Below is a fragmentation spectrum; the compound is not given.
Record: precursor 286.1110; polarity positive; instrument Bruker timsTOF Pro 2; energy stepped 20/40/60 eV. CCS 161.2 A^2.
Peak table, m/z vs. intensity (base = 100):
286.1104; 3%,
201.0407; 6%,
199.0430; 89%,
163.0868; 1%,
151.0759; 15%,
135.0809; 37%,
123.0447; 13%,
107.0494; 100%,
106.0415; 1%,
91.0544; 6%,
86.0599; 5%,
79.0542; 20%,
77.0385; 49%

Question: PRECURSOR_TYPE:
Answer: [M+H]+
Question: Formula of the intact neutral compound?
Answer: C13H19NO4S
Question: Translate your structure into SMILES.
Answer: CCOc1cc(C)ccc1S(=O)(=O)N1CCOCC1
